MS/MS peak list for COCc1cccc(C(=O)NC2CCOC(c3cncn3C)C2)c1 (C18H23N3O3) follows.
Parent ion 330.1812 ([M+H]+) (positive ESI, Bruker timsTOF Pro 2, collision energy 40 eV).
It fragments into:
83.0490 24 C5H7O+
83.0603 14 C4H7N2+
89.0387 6 C7H5+
106.0654 10 C7H8N+
109.0765 41 C6H9N2+
119.0493 6 C8H7O+
121.0651 9 C8H9O+
135.0922 61 C8H11N2+
137.1077 8 C8H13N2+
147.0920 15 C9H11N2+
149.0602 100 C9H9O2+
165.1026 37 C9H13N2O+
171.0920 10
199.0873 32
CCS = 188.5
